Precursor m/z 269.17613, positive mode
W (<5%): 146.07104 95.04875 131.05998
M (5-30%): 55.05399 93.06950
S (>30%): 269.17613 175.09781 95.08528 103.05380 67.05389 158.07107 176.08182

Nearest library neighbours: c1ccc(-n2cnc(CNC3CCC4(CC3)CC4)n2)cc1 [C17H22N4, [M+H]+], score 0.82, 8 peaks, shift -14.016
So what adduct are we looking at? [M+H]+
Molecule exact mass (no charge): 268.1688
MolecularFormula: C16H20N4
Exercise: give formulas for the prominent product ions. 175.09781 C9H11N4+; 158.07107 C9H8N3+; 146.07104 C8H8N3+; 95.08528 C7H11+; 93.06950 C7H9+; 67.05389 C5H7+; 55.05399 C4H7+
Which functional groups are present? secondary amine; benzene ring
Annotated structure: c1ccc(-n2cnc(CNC3CC4CCC3C4)n2)cc1
Which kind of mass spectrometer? Orbitrap ID-X
Energy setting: stepped or merged NCE 20/30/60
